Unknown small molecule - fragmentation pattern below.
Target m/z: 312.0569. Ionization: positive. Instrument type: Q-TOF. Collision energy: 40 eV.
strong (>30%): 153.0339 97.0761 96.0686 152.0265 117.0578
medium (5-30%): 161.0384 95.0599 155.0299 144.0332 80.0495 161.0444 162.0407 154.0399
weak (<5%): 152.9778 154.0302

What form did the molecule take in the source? [M+H]+. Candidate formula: C13H14ClN3O2S. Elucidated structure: Cc1c(S(=O)(=O)N2CCc3cc(Cl)ccc32)cnn1C. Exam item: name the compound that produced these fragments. 5-chloro-1-[(1,5-dimethyl-1H-pyrazol-4-yl)sulfonyl]-2,3-dihydro-1H-indole.
